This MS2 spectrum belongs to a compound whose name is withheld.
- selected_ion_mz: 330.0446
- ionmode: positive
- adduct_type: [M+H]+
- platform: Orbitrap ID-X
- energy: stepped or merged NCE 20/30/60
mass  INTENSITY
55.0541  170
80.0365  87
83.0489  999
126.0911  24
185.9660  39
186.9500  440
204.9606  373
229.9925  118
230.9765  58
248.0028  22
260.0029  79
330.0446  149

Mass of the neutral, [M+H]+ basis: 330.0446 - 1.0073 = 329.0373 Da
Elemental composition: C12H16BrN3O3, -0.5 ppm, RDBE 6.
Observed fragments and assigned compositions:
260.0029 C8H11BrN3O2+, loss of C4H6O
230.9765 C7H8BrN2O2+, loss of C5H9NO
229.9925 C7H9BrN3O+, loss of C5H8O2
186.9500 C5H4BrN2O+, loss of C7H13NO2
83.0489 C5H7O+, loss of C7H10BrN3O2
80.0365 C4H4N2+, loss of C8H13BrNO3
55.0541 C4H7+, loss of C8H10BrN3O3
Pieces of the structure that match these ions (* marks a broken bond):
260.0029 *CN(CCO*)C(=O)c1nn(C)cc1Br
186.9500 *C(=O)c1nn(C)cc1Br
83.0489 *CC1(*)CCOC1
80.0365 *c1cn(C)nc1*
Final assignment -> 9-(4-bromo-1-methyl-1H-pyrazole-3-carbonyl)-2,6-dioxa-9-azaspiro[4.5]decane, C12H16BrN3O3, Cn1cc(Br)c(C(=O)N2CCOC3(CCOC3)C2)n1
